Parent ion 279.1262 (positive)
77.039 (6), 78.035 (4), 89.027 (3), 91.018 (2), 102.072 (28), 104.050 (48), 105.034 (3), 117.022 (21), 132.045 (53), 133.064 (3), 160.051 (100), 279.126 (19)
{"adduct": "[M+H]+", "formula": "C13H15FN4O2", "precursor_ion": "C13H16FN4O2+", "diagnostic_ions": "105.034 = benzoyl", "smiles": "Cn1nnc2cc(C(=O)N3CC(F)CC3CO)ccc21", "instrument": "Bruker timsTOF Pro 2", "collision_energy": "20/40/60 eV combined", "ccs": "164.3"}
